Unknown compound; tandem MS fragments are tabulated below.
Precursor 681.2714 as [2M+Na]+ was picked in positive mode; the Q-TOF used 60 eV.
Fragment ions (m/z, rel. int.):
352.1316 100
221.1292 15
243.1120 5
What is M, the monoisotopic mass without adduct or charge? 329.1409
Assign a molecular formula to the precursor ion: C28H46N6NaO8S2+
Fragment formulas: 221.1292 C12H17N2O2+
Annotate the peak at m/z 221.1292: C12H17N2O2+
Candidate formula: C14H23N3O4S
RDBE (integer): 5
Substructures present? methoxy; tertiary amine; sulfonamide; pyridine; pyrrolidine
Proposed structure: c1(OC)c(OC)ccnc1CN1CCC(S(=O)(=O)NCC)C1
